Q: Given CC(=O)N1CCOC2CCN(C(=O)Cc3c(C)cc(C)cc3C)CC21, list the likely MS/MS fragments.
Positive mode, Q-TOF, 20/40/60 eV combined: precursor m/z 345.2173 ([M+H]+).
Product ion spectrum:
82.0656  5.7 "C5H8N+"; 84.0814  2.1 "C5H10N+"; 86.0606  4.8 "C4H8NO+"; 91.0546  3.1 "C7H7+"; 105.0706  9.0 "C8H9+"; 114.0918  4.0 "C6H12NO+"; 115.0550  2.2 "C9H7+"; 117.0704  3.0 "C9H9+"; 118.0780  2.6 "C9H10+"; 126.0920  2.2 "C7H12NO+"; 133.1020  93.6 "C10H13+"; 143.1187  9.7 "C7H15N2O+"; 185.1291  100.0 "C9H17N2O2+"; 303.2072  6.5 "C18H27N2O2+"; 345.2176  63.2 "C20H29N2O3+"
